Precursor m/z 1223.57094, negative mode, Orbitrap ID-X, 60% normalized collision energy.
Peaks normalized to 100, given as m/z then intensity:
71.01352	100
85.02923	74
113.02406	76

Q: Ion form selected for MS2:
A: [M-H]-
Q: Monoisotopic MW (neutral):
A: 1224.5775
Q: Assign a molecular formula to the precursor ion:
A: C57H91O28-
Q: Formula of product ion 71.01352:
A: C3H3O2-
Q: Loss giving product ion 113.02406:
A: C52H86O25
Q: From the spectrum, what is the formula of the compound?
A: C57H92O28
Q: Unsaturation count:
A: 12
Q: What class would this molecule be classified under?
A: Terpene glycosides
Q: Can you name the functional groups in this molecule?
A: ester, alcohol, glycoside
Q: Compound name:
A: Butyroside B
Q: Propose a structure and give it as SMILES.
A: C12C(O)CC3(C)C(CC=C4C5CC(C)(C)CCC5(C(=O)OC5OCC(O)C(O)C5OC5OC(C)C(OC6OCC(O)C(OC7OCC(O)(CO)C7O)C6O)C(O)C5O)C(O)CC43C)C1(C)CC(O)C(OC1OC(CO)C(O)C(O)C1O)C2(C)CO
Q: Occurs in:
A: Diploknema butyracea
